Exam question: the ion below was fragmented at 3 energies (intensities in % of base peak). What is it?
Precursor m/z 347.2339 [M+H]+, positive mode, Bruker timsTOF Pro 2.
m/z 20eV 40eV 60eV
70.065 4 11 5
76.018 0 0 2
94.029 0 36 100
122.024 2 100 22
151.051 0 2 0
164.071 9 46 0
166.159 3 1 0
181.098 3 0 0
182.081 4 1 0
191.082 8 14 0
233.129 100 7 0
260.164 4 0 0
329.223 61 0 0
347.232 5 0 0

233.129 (C13H17N2O2+) dominates at low energy and 94.029 (C5H4NO+) at high energy.
1. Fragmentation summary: 329.223 C20H29N2O2+; 233.129 C13H17N2O2+; 191.082 C10H11N2O2+; 164.071 C9H10NO2+; 122.024 C6H4NO2+; 94.029 C5H4NO+; 70.065 C4H8N+
2. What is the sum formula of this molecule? C20H30N2O3
3. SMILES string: CC(C)Oc1ccc(C(=O)N2CCCC2C2CCCCC2(C)O)nc1
4. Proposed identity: 1-methyl-2-{1-[5-(propan-2-yloxy)pyridine-2-carbonyl]pyrrolidin-2-yl}cyclohexan-1-ol
